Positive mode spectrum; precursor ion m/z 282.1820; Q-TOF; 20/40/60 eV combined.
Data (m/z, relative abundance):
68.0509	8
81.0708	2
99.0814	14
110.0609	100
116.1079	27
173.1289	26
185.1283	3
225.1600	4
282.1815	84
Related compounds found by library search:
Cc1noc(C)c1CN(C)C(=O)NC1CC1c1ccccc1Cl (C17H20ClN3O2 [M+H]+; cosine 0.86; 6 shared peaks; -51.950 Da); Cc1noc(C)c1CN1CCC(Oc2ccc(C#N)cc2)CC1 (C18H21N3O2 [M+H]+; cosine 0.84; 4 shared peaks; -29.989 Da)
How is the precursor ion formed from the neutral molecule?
[M+H]+
neutral_monoisotopic_mass:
281.1739
Formulas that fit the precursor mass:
C14H23N3O3 (+2.8 ppm), C12H28NO4P (-3.1 ppm), C12H25F2N3S (+3.6 ppm), C8H24N7O2P (+6.5 ppm); 11 CHNOPSFCl formulas within 10 ppm
Assigned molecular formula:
C14H23N3O3
Fragment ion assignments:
173.1289 C8H17N2O2+; 116.1079 C6H14NO+; 110.0609 C6H8NO+; 99.0814 C6H11O+; 68.0509 C4H6N+
What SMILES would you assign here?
c1(C)noc(C)c1CN(C)C(=O)NC(C)C1CCCO1
